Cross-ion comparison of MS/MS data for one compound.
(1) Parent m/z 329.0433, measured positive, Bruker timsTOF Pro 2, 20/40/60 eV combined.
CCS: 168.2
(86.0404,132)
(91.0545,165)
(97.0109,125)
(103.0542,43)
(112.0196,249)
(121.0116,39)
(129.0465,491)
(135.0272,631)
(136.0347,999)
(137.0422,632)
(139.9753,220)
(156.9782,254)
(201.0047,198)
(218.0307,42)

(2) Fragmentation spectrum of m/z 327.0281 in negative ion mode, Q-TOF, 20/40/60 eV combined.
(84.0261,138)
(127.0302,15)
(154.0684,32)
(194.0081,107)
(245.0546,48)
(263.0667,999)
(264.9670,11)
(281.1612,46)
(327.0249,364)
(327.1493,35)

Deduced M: 328.0360 from 329.0433 as [M+H]+, 328.0354 from 327.0281 as [M-H]-.
Molecular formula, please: C13H13FN2O3S2. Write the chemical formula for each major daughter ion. from the [M+H]+ precursor, 139.9753 C6H4S2+; 137.0422 C8H9S+; 129.0465 C5H6FN2O+; 112.0196 C5H3FNO+; 86.0404 C4H5FN+. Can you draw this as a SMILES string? CC1CC(NC(=O)c2cc(F)c[nH]2)c2ccsc2S1(=O)=O. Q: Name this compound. 4-fluoro-N-[(2S,4S)-2-methyl-1,1-dioxo-2H,3H,4H-1lambda6-thieno[2,3-b]thiopyran-4-yl]-1H-pyrrole-2-carboxamide.
